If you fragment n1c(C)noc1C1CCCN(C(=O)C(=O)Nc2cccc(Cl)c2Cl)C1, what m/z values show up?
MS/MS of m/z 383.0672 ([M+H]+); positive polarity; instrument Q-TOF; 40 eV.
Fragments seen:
67.0543 9
69.0450 6
82.0655 7
83.0241 46
83.0602 3
92.0498 4
94.0653 10
95.0493 19
110.0601 22
123.0921 8
124.0398 3
137.0714 11
138.0546 3
151.0869 32
165.0661 16
166.0979 14
194.0930 100
CCS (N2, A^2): 184.9
